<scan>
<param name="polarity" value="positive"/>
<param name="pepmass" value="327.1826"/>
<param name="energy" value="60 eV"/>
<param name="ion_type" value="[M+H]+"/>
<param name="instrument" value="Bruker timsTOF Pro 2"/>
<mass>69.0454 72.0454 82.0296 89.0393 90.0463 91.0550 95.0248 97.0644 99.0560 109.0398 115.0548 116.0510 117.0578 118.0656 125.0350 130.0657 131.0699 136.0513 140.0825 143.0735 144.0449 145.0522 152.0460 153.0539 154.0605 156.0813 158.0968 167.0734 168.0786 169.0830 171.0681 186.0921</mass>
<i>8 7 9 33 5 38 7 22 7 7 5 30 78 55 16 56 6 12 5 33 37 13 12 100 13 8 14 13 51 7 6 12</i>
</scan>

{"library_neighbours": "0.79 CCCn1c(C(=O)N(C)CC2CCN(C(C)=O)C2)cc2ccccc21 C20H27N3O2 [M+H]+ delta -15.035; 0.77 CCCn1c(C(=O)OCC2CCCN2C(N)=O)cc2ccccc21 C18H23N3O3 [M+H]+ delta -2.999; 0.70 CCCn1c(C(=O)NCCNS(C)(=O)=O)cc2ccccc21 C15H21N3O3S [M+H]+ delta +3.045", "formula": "C18H22N4O2", "name": "N-(5-methoxy-1,3-dimethyl-1H-pyrazol-4-yl)-1-propyl-1H-indole-2-carboxamide", "smiles": "CCCn1c(C(=O)Nc2c(C)nn(C)c2OC)cc2ccccc21"}
